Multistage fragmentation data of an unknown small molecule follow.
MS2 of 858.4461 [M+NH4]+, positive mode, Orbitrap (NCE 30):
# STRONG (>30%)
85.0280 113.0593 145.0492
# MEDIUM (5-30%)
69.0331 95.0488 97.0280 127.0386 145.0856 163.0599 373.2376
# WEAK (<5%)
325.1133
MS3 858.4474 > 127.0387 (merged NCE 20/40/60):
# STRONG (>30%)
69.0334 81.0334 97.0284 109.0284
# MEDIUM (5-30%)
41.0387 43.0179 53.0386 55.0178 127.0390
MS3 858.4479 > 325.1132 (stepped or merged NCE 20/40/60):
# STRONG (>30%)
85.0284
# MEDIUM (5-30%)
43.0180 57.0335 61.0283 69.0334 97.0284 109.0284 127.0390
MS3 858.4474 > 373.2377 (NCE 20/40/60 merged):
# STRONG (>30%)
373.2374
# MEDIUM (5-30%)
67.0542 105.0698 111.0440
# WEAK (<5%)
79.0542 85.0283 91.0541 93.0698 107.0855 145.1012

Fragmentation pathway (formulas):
C42H68NO17+ -(C36H61NO14)-> C6H7O3+
C42H68NO17+ -(C30H47NO7)-> C12H21O10+
C42H68NO17+ -(C19H35NO13)-> C23H33O4+
- What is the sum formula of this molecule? C42H64O17
- What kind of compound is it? Organooxygen compounds / Carbohydrates and carbohydrate conjugates
- SMILES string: COC1CC(OC2CCC3(C)C(CCC45CCC(C6=CC(=O)OC6)C(C)(CCC43)C5=O)C2)OC(C)C1OC1OC(COC2OC(CO)C(O)C(O)C2O)C(O)C(O)C1O
- Reported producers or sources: Nerium oleander
